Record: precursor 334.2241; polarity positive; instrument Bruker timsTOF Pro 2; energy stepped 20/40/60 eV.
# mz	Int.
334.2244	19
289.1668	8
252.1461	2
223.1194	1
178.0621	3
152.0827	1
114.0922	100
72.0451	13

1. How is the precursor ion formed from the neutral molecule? [M+H]+
2. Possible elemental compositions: C17H27N5O2 (+1.0 ppm), C17H35NOS2 (+2.5 ppm), C15H32N3O3P (-3.9 ppm), C16H32ClN3O2 (-4.4 ppm), C12H25F2N9 (-9.8 ppm); 12 CHNOPSFCl formulas within 10 ppm
3. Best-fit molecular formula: C17H27N5O2
4. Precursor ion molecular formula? C17H28N5O2+
5. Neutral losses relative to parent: C2H7N (dimethylamine or ethylamine) to 289.1668
6. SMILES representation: CN(C)C(=O)CCCn1ccc(NC(=O)N2CC3C(C2)C3(C)C)n1
